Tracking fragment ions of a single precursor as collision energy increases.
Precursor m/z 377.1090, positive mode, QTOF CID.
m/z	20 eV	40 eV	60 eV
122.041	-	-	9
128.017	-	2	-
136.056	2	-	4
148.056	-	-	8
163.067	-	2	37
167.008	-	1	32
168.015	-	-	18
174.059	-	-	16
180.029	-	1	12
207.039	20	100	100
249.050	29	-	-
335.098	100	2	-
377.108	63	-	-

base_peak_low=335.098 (C15H16FN4O2S+); base_peak_high=207.039 (C10H8FN2S+)
1. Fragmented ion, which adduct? [M+H]+
2. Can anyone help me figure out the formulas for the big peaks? 335.098 C15H16FN4O2S+, 249.050 C12H10FN2OS+, 207.039 C10H8FN2S+
3. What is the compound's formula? C17H17FN4O3S
4. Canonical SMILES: CC(=O)N(c1ccc(F)cc1)c1nc(Cn2c(C(C)C)noc2=O)cs1
